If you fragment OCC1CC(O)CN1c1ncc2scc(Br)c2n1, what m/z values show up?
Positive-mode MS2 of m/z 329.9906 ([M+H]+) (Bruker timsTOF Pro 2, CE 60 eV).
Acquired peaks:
m/z (Th) & Height & assignment \\
278.945 & 13 & C10H6BrN3S+ \\
267.955 & 10 & C9H7BrN3S+ \\
253.939 & 22 & C8H5BrN3S+ \\
241.941 & 16 & C7H5BrN3S+ \\
241.934 & 10 &  \\
228.930 & 18 &  \\
214.927 & 21 & C6H4BrN2S+ \\
212.912 & 100 & C6H2BrN2S+ \\
201.920 & 9 &  \\
174.024 & 14 &  \\
133.994 & 19 & C6H2N2S+ \\
